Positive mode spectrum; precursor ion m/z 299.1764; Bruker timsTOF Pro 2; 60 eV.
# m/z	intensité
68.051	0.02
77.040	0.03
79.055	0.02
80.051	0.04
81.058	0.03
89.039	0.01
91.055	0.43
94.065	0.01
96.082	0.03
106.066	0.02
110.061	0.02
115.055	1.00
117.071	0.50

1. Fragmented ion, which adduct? [M+H]+
2. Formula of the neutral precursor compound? C18H22N2O2
3. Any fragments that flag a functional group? 91.055 = benzyl/tropylium; 77.040 = phenyl
4. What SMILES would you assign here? Cc1noc(C)c1CC(C)C(=O)NC1Cc2ccccc2C1
